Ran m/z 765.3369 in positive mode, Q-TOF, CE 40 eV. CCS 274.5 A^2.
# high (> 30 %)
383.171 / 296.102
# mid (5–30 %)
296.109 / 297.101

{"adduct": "[2M+H]+", "neutral_mass": "382.1641", "formula": "C20H22N4O4", "smiles": "C(=O)(NC)c1ccc(C(=O)Nc2ccc(C)c(C(=O)N3CCOCC3)c2)cn1", "name": "N2-methyl-N5-[4-methyl-3-(morpholine-4-carbonyl)phenyl]pyridine-2,5-dicarboxamide"}
